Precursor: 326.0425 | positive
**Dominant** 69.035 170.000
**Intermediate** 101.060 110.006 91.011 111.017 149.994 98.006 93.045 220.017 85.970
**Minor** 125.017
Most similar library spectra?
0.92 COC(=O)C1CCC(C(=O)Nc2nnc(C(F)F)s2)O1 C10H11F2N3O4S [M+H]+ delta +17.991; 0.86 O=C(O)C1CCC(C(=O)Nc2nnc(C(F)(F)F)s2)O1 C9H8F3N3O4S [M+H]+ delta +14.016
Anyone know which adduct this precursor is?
[M+H]+
Deduce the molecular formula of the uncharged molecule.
C10H10F3N3O4S
Peak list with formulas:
101.060 C5H9O2+, 69.035 C4H5O+
Suggested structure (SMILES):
COC(=O)C1CCC(C(=O)Nc2nnc(C(F)(F)F)s2)O1
Which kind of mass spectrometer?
Bruker timsTOF Pro 2
Collision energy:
60 eV
Collision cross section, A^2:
161.7
